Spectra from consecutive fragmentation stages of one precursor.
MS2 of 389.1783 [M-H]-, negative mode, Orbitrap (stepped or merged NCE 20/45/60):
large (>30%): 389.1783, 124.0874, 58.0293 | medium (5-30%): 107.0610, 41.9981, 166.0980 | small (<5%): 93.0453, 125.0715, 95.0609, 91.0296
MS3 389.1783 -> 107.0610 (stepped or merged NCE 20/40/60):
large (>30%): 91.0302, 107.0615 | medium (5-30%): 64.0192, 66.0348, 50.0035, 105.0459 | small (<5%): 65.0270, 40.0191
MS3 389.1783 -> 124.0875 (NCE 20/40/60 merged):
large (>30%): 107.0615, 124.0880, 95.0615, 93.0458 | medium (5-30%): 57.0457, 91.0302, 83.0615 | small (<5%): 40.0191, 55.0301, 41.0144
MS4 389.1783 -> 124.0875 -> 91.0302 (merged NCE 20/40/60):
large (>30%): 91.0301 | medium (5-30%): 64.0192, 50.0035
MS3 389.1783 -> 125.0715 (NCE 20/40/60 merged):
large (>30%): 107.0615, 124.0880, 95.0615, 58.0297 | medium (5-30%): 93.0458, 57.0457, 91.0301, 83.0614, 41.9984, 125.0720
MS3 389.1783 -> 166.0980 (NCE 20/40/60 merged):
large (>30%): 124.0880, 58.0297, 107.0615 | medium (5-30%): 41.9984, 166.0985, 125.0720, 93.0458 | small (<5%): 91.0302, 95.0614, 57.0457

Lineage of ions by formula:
C23H22FN4O- -(C17H15FN2O)-> C6H7N2-
C23H22FN4O- -(C17H12FNO)-> C6H10N3- -(CH7N)-> C5H3N2-
C23H22FN4O- -(C15H10FN)-> C8H12N3O-
FORMULA: C23H23FN4O
SMILES: Cn1cc(CCNC(=O)CCc2c(-c3ccccc3)[nH]c3ccc(F)cc23)cn1
